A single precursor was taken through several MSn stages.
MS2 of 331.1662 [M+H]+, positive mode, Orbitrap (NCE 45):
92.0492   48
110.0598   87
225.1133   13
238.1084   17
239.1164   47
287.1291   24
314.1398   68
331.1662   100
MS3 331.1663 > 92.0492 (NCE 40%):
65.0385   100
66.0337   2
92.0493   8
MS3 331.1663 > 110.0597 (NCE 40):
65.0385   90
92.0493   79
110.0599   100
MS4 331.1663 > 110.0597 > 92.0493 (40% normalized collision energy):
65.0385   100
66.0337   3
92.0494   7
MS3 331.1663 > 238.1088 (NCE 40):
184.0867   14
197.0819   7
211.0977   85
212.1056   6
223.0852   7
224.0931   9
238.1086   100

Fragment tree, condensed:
C19H19N6+ -(C13H13N5)-> C6H6N+
C19H19N6+ -(C6H7N)-> C13H12N5+
1. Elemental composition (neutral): C19H18N6
2. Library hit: 1-(3,4-dimethylphenyl)-N-(pyridin-2-ylmethyl)-1H-pyrazolo[3,4-d]pyrimidin-4-amine
3. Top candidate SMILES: Cc1ccc(-n2ncc3c(NCc4ccccn4)ncnc32)cc1C
